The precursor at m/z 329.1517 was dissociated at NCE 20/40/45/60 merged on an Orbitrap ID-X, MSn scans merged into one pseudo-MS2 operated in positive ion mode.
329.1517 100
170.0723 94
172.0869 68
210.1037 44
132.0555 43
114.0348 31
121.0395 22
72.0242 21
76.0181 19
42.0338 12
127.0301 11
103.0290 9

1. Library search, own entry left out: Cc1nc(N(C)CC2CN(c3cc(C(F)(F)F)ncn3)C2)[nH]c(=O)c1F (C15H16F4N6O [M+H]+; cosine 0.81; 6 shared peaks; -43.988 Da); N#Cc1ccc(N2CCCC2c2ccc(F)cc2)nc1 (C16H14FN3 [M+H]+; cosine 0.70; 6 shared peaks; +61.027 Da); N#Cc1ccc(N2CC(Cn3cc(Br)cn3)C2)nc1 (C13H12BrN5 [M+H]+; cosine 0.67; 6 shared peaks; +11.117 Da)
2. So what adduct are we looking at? [M+H]+
3. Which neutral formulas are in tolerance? C16H17FN6O (-1.1 ppm), C11H17F5N6 (+2.9 ppm), C13H18F2N6O2 (-4.6 ppm); 25 CHNOPSFCl formulas within 5 ppm
4. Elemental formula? C16H17FN6O
5. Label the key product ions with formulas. 210.1037 C10H13FN3O+; 172.0869 C10H10N3+; 170.0723 C7H9FN3O+; 132.0555 C7H6N3+; 127.0301 C5H4FN2O+; 121.0395 C6H5N2O+; 76.0181 C5H2N+; 42.0338 C2H4N+
6. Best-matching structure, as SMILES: Cc1nc(N(C)CC2CN(c3ccc(C#N)cn3)C2)[nH]c(=O)c1F
